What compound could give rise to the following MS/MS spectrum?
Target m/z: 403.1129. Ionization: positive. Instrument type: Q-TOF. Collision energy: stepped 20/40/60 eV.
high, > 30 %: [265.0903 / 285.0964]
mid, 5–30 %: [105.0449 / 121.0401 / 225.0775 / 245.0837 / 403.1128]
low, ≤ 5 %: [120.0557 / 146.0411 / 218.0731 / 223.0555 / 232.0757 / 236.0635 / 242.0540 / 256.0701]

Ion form [M+H]+; neutral M computed as 403.1129 - 1.0073 = 402.1056.
10 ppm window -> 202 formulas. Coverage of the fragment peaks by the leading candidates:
C13H19FN8O2S2 0.0 ppm, 100%
C19H17F2N4O2P -0.2 ppm, 100%
C10H15ClF4N10O +0.3 ppm, 100%
C20H17ClF2N4O -0.7 ppm, 100%
C18H13F3N6O2 +1.0 ppm, 100%
Candidate C18H13F3N6O2 preferred (+1.0 ppm, RDBE 14); candidates such as C13H19FN8O2S2 achieve the same coverage only with more heteroatom kinds.
Assigned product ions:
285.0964 C12H12F3N4O+, loss of C6H2N2O
245.0837 C12H10FN4O+, loss of C6H4F2N2O
242.0540 C10H7F3N3O+, loss of C8H7N3O
225.0775 C12H9N4O+, loss of C6H5F3N2O
121.0401 C6H5N2O+, loss of C12H9F3N4O
105.0449 C6H5N2+, loss of C12H9F3N4O2
Substructures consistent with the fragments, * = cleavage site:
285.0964 *N1CCC(c2nc(-c3cccnc3)no2)(C(F)(F)F)C1
121.0401 *C(=O)c1ccc(C#N)[nH]1
The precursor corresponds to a C18H13F3N6O2 species with structure N#Cc1ccc(C(=O)N2CCC(c3nc(-c4cccnc4)no3)(C(F)(F)F)C2)[nH]1.
